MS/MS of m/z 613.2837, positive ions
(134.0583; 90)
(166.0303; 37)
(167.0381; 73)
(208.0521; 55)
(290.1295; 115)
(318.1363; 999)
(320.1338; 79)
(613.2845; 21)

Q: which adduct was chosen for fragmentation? [2M+Na]+
Anyone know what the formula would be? C13H21N5OS
Write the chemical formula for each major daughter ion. 318.1363 C13H21N5NaOS+, 167.0381 C6H7N4S+, 166.0303 C6H9NNaOS+, 134.0583 C6H9NNaO+
Resolved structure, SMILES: O=C1NCCCCC1Sc1nnnn1C1CCCCC1
Instrument: Bruker timsTOF Pro 2
CE: 20/40/60 eV combined
Collision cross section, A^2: 251.6
